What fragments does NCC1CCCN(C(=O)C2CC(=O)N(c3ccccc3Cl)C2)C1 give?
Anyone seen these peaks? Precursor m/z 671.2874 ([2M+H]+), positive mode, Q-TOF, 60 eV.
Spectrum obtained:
+++ [> 30 %]	197.1293, 336.1479, 140.0271
++ [5–30 %]	319.1216, 209.1290, 98.0967
+ [≤ 5 %]	169.1342, 96.0817, 194.0371
Ion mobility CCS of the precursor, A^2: 247.6
